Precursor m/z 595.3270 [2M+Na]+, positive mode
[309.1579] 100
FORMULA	C17H22N2O2
RDBE	8
INSTRUMENT	Bruker timsTOF Pro 2
COLLISION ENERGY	40 eV
CCS	246.4
